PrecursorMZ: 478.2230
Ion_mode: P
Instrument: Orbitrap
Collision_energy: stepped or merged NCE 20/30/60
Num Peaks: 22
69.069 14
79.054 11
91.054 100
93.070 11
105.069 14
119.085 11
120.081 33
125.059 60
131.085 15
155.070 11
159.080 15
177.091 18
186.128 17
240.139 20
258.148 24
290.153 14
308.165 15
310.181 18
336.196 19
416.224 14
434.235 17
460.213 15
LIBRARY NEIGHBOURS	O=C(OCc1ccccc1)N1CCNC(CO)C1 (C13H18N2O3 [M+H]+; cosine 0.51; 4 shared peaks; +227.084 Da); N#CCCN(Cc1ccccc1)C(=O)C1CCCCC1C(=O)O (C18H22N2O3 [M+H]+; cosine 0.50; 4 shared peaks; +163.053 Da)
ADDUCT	[M+H-H2O]+
FORMULA	C28H33NO7
FRAGMENTS	460.213 C28H30NO5+, 434.235 C27H32NO4+, 186.128 C13H16N+, 120.081 C8H10N+, 91.054 C7H7+
NP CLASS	Alkaloids / Pseudoalkaloids
GROUPS	lactam, ketone, alcohol, benzene ring, epoxide
SMILES	CC1CC=CC2C3OC3(C)C(C)C3C(Cc4ccccc4)NC(=O)C23OC(=O)OC=CC(C)(O)C1=O
REPORTED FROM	Mariannaea elegans, Aspergillus flavipes and others
